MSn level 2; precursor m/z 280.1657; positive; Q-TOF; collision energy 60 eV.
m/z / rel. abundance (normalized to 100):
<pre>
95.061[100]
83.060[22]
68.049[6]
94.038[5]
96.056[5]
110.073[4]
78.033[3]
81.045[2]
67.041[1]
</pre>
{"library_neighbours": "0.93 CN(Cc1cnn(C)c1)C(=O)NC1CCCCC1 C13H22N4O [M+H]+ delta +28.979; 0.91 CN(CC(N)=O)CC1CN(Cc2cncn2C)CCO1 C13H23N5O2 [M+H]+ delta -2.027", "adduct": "[M+H]+", "neutral_mass": "279.1583", "formula": "C14H21N3O3", "groups": "carboxylic acid; amide; pyrazole", "smiles": "Cn1nccc1C(NC(=O)C1CC1C(C)(C)C)C(=O)O"}
